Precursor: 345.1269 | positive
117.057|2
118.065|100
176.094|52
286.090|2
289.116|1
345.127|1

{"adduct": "[M+H]+", "neutral_mass": "344.1195", "formula": "C18H20N2O3S", "smiles": "CNC(=O)C1Cc2ccccc2N1S(=O)(=O)c1ccc(C)cc1C", "instrument": "Orbitrap ID-X", "collision_energy": "20% (normalized)"}
